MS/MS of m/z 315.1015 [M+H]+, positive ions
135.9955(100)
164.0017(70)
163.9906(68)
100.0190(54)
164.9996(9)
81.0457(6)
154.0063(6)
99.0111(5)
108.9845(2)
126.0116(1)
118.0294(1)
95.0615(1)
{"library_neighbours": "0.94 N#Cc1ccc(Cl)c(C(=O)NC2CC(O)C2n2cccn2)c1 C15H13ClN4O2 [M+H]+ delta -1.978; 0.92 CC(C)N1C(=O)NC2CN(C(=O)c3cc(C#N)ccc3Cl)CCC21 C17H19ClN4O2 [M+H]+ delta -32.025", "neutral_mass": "314.0934", "candidate_formulas": "C16H15ClN4O (+2.5 ppm), C7H16F5N4O2P (+3.6 ppm), C14H11FN6O2 (+4.7 ppm), C9H11F5N6O (+8.8 ppm); 62 CHNOPSFCl formulas within 10 ppm", "formula": "C16H15ClN4O", "smiles": "N#Cc1ccc(Cl)c(C(=O)N2CCCC(c3ccn[nH]3)C2)c1", "instrument": "Bruker timsTOF Pro 2", "collision_energy": "60 eV", "ccs": "172.6"}
